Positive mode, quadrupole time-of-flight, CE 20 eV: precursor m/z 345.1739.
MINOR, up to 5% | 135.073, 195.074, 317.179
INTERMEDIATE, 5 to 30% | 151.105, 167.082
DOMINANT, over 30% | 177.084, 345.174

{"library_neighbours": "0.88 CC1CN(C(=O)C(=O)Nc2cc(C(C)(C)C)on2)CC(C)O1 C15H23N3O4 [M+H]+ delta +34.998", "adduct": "[M+H]+", "formula": "C15H22F2N4O3", "groups": "amide, tertiary amine, piperazine", "name": "N-(5-tert-butyl-1,2-oxazol-3-yl)-2-[4-(2,2-difluoroethyl)piperazin-1-yl]-2-oxoacetamide", "smiles": "CC(C)(C)c1cc(NC(=O)C(=O)N2CCN(CC(F)F)CC2)no1"}
